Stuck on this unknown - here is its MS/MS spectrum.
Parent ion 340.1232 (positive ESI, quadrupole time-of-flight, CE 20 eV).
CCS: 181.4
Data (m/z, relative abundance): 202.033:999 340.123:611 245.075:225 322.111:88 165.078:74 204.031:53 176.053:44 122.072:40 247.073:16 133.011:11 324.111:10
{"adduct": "[M+H]+", "formula": "C17H17N5OS", "name": "2-methyl-4-phenyl-N-{2-[(pyrimidin-2-yl)amino]ethyl}-1,3-thiazole-5-carboxamide", "smiles": "Cc1nc(-c2ccccc2)c(C(=O)NCCNc2ncccn2)s1"}
